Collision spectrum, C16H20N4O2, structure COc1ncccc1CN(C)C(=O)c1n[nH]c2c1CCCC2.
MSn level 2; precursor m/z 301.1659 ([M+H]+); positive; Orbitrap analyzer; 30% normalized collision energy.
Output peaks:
| m/z | rel. int. |
|---|---|
| 94.0648 | 7 |
| 110.0597 | 24 |
| 122.0597 | 100 |
